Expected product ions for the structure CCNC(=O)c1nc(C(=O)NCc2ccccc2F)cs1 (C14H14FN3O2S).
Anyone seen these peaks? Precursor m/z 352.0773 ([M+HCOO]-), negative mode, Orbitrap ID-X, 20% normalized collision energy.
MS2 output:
Ion m/z|RA
44.998|1000
235.035|437
306.073|58
